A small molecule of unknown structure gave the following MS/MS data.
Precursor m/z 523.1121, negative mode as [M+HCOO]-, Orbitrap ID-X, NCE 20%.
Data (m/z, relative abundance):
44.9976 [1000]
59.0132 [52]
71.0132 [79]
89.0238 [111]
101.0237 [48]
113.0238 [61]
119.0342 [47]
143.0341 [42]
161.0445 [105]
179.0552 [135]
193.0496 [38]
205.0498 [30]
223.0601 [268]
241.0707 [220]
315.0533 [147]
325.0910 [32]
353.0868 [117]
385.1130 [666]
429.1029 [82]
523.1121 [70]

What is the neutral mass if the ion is [M+HCOO]-? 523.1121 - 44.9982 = 478.1139 Da.
5 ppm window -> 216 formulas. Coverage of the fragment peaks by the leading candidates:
C24H14N8O4 +0.2 ppm, 100%
C21H23N2O9P -0.5 ppm, 100%
C20H19FN4O9 +0.6 ppm, 100%
C22H23ClN2O8 -0.8 ppm, 100%
C19H26O12S -1.3 ppm, 100%
Fragment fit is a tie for C19H26O12S and C24H14N8O4. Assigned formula C19H26O12S (-1.3 ppm, RDBE 7).
Main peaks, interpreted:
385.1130 C17H21O10-, loss of C3H6O4S
315.0533 C13H15O7S-, loss of C7H12O7
241.0707 C11H13O6-, loss of C9H14O8S
223.0601 C11H11O5-, loss of C9H16O9S
44.9976 CHO2-, loss of C19H26O12S
Everything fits Paederosidic acid methyl ester, C19H26O12S, SMILES COC(=O)C1=COC(OC2OC(CO)C(O)C(O)C2O)C2C(COC(=O)SC)=CC(O)C12.
Biosynthetic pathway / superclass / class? Terpenoids; Monoterpenoids
